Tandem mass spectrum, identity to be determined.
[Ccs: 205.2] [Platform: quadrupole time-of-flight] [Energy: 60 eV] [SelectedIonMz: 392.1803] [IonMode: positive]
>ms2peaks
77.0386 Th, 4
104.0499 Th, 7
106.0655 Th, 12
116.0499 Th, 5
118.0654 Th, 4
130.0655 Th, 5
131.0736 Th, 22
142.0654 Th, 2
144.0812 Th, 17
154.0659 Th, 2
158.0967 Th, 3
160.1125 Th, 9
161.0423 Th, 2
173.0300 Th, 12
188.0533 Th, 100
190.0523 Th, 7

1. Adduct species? [M+H]+
2. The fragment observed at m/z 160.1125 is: C11H14N+
3. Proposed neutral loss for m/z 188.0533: C12H16N2O
4. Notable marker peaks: 77.0386 = phenyl
5. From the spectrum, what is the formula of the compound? C23H25N3OS
6. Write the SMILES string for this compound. Cc1ccc(-c2ncc(C(=O)NC3CCN(c4ccccc4)CC3)s2)c(C)c1
7. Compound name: 2-(2,4-dimethylphenyl)-N-(1-phenylpiperidin-4-yl)-1,3-thiazole-5-carboxamide
